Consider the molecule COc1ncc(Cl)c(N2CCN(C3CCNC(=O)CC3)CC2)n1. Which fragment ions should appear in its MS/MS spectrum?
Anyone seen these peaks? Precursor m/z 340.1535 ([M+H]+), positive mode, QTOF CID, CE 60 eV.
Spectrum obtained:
112.0765 (34, C6H10NO+), 143.0018 (42, C5H4ClN2O+), 145.0171 (24, C5H6ClN2O+), 159.0331 (38), 160.0293 (31), 170.0127 (22, C6H5ClN3O+), 172.0281 (16, C6H7ClN3O+), 186.0439 (100, C7H9ClN3O+)
Ion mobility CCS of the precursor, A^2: 169.5
